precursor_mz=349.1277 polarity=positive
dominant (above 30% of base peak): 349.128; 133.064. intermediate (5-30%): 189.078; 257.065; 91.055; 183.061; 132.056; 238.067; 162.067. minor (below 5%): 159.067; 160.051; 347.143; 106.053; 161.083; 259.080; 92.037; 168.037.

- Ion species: [M+H]+
- Candidate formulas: C17H15F3N4O (+1.8 ppm), C11H20N6O5S (-3.3 ppm), C20H14F2N4 (+5.1 ppm), C12H22F2O9 (-7.9 ppm); 89 CHNOPSFCl formulas within 10 ppm
- Give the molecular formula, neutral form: C17H15F3N4O
- Which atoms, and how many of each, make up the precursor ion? C17H16F3N4O+
- Fragment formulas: 257.065 C10H8F3N4O+; 189.078 C9H9N4O+; 162.067 C8H8N3O+; 160.051 C8H6N3O+; 133.064 C9H9O+
- Calculate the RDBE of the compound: 11
- Annotated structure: Cn1cnc2cc(C(=O)N(Cc3ccccc3)CC(F)(F)F)cnc21
- Instrument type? Bruker timsTOF Pro 2
- Which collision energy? stepped 20/40/60 eV
- Collision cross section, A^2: 180.0
